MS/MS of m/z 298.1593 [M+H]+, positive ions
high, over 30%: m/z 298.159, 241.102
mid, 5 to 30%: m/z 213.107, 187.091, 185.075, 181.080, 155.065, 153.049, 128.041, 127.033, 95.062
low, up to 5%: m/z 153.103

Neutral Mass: 297.1511
Candidate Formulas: C12H17F2N7 (+2.3 ppm), C14H23N3O2S (+3.1 ppm), C10H23N3O7 (-5.3 ppm), C9H24ClN7S (+6.0 ppm), C11H19N7O3 (-9.8 ppm); 21 CHNOPSFCl formulas within 10 ppm
Formula: C14H23N3O2S
Fragments: 241.102 C11H17N2O2S+, 213.107 C10H17N2OS+, 185.075 C8H13N2OS+, 181.080 C9H13N2S+, 155.065 C7H11N2S+, 153.049 C7H9N2S+, 128.041 C5H8N2S+, 127.033 C5H7N2S+
Smiles: C1(NC(=O)C(C)Sc2nc(C)c(C)n2CCOC)CC1
Instrument: Bruker timsTOF Pro 2
Collision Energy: 20/40/60 eV combined
Ccs: 171.1
